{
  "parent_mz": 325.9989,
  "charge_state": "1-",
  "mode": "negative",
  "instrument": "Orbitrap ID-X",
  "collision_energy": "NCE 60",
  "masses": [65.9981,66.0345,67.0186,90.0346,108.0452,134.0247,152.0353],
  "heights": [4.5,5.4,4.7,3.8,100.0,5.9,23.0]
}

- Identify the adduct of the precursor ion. [M-H]-
- Exact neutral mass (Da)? 327.0065
- Ion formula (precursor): C14H10Cl2NO4-
- The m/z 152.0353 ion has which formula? C7H6NO3-
- Formula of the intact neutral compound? C14H11Cl2NO4
- Substructure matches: carboxylic acid; phenol; aniline nitrogen; benzene ring; aryl chloride
- Deduced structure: c1cc(C(=O)O)c(O)cc1NCc1cc(Cl)cc(Cl)c1O
